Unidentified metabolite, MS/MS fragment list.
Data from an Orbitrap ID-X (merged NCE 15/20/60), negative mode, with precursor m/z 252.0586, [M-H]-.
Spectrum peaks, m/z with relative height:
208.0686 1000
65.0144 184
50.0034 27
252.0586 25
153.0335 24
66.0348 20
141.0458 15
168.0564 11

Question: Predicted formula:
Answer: C11H9F2N3O2
Question: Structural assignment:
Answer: O=C(O)c1cc2nc(C3CC3)cc(C(F)F)n2n1
Question: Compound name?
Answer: 5-cyclopropyl-7-(difluoromethyl)pyrazolo[1,5-a]pyrimidine-2-carboxylic acid
